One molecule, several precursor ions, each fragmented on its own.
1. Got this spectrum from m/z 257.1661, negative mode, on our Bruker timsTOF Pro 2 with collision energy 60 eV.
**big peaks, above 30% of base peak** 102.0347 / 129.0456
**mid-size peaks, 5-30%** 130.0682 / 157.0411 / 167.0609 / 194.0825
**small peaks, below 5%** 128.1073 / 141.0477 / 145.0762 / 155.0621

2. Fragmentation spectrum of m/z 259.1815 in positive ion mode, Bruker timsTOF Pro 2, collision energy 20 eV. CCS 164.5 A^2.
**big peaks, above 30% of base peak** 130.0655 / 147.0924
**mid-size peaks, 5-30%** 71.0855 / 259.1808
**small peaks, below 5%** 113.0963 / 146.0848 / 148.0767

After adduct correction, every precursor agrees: 258.1734 from 257.1661 as [M-H]-; 258.1742 from 259.1815 as [M+H]+.
1. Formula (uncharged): C16H22N2O
2. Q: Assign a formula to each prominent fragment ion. from the [M+H]+ precursor, 147.0924 C9H11N2+; 130.0655 C9H8N+; 113.0963 C7H13O+; 71.0855 C5H11+
3. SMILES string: CCC(C)(C)CC(=O)Nc1c(C)[nH]c2ccccc12
